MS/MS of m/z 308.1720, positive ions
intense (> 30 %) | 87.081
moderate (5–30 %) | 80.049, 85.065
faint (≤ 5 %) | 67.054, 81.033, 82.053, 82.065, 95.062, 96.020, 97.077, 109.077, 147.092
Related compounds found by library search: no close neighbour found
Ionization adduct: [M+H]+
Elemental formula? C14H21N5O3
Which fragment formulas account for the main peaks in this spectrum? 87.081 C5H11O+, 85.065 C5H9O+, 82.053 C4H6N2+
Unsaturation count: 7
SMILES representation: CCC(C)(OC)c1noc(-c2cn(C3CCOCC3)nn2)n1
Which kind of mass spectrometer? Bruker timsTOF Pro 2
Collision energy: 40 eV
Collision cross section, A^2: 254.3
